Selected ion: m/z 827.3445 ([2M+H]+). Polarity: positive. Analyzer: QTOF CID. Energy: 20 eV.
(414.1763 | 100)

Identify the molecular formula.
C18H22F3N5O3
